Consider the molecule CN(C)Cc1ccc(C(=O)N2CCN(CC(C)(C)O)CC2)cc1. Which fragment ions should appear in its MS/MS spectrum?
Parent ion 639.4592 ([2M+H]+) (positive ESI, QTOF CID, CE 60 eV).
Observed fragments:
105.0343[6%] <C7H5O+> / 141.1393[8%] <C8H17N2+> / 157.1345[5%] <C8H17N2O+> / 162.0916[100%] <C10H12NO+> / 275.1768[13%] <C16H23N2O2+> / 302.2230[37%] <C18H28N3O+> / 320.2339[36%] <C18H30N3O2+>
